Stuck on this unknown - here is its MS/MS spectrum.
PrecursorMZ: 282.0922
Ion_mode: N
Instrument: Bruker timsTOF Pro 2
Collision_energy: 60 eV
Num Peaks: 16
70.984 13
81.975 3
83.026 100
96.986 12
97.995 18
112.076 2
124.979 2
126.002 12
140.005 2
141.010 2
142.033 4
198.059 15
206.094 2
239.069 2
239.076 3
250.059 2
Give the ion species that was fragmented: [M-H]-
What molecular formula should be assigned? C12H17N3O3S
Tentative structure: CC(=O)Nc1nc(C(=O)N2CCC(O)C2(C)C)cs1
